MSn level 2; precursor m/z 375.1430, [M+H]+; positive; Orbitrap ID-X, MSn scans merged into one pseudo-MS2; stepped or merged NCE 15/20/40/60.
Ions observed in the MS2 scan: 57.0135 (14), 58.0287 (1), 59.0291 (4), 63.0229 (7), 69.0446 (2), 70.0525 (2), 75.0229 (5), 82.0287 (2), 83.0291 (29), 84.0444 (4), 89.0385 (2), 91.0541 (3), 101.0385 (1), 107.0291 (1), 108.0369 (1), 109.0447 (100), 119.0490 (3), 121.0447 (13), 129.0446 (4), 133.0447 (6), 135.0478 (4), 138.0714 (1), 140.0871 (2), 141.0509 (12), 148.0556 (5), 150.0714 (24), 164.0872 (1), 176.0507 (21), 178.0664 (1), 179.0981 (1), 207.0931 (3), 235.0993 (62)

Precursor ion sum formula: C19H18F3N4O+
Which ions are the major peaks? 235.0993 C11H12FN4O+; 176.0507 C10H7FNO+; 150.0714 C9H9FN+; 148.0556 C9H7FN+; 141.0509 C8H7F2+; 133.0447 C9H6F+; 121.0447 C8H6F+; 109.0447 C7H6F+
What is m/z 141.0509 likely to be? C8H7F2+
Loss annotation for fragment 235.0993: C8H6F2
Which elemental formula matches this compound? C19H17F3N4O
Sum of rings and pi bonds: 12
2D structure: CC(c1ccc(F)c(F)c1)N(C)C(=O)c1cn(Cc2cccc(F)c2)nn1
